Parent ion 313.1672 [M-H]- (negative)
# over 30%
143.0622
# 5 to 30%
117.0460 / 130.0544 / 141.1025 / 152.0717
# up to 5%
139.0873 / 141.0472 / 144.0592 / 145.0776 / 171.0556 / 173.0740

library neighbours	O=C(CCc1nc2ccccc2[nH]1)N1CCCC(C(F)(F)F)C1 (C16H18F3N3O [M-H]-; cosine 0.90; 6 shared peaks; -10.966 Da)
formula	C17H22N4O2
fragments	152.0717 C8H10NO2-, 143.0622 C9H7N2-, 117.0460 C7H5N2-
smiles	CNC(=O)C1CCCCN1C(=O)CCc1nc2ccccc2[nH]1
name	1-[3-(1H-1,3-benzodiazol-2-yl)propanoyl]-N-methylpiperidine-2-carboxamide
instrument	Bruker timsTOF Pro 2
collision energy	60 eV
ccs	171.5
